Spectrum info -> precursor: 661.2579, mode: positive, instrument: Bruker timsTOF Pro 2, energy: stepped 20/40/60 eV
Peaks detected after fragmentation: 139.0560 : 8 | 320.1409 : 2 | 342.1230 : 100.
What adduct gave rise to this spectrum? [2M+Na]+. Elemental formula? C16H18FN3O3.
